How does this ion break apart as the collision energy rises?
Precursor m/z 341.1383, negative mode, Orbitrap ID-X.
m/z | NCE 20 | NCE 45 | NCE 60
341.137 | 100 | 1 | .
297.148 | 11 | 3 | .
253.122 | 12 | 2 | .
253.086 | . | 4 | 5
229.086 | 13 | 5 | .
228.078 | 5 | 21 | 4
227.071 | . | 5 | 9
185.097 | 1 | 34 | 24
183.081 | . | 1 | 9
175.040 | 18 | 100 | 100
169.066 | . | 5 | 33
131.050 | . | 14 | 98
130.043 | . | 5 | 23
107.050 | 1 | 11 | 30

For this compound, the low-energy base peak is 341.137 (C20H21O5-) and the high-energy base peak is 175.040 (C10H7O3-).
Adduct: [M-H]-
Formula: C20H22O5
Smiles: C=CC(C)(CC1CC(C)C(=O)O1)c1c(O)c2c(C)cccc2oc1=O
